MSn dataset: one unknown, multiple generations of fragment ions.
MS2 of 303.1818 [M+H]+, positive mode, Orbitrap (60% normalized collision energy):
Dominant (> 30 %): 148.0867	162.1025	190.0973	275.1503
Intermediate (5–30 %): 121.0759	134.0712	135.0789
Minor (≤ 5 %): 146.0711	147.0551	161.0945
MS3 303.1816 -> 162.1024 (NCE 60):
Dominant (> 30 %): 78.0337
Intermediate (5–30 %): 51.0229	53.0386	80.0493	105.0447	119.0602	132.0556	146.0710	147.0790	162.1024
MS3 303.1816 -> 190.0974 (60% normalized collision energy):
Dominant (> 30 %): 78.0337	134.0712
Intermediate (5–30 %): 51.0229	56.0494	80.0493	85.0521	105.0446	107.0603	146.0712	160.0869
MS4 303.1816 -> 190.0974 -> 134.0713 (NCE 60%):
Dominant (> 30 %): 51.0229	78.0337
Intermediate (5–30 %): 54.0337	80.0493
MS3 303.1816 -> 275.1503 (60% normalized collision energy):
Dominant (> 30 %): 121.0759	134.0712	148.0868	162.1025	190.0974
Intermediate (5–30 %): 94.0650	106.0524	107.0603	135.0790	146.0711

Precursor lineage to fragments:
C16H23N4O2+ -(C7H11NO2)-> C9H12N3+
C16H23N4O2+ -(C6H11NO)-> C10H12N3O+ -(C3H4O)-> C7H8N3+
C16H23N4O2+ -(C2H4)-> C14H19N4O2+
{"formula": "C16H22N4O2", "smiles": "O=C(NC1CC1)C1CN(c2cc(C3CCC3)ncn2)CCO1"}
